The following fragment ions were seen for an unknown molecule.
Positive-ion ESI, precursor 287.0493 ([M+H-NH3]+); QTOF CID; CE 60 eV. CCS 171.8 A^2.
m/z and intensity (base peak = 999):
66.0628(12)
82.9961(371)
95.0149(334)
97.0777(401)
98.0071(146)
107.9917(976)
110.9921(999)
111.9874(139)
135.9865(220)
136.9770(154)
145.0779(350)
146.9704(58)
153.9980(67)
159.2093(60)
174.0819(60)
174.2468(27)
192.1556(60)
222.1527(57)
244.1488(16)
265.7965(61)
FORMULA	C14H13N3O3S
NAME	N2-[carbamoyl(phenyl)methyl]thiophene-2,4-dicarboxamide
SMILES	NC(=O)c1csc(C(=O)NC(C(N)=O)c2ccccc2)c1
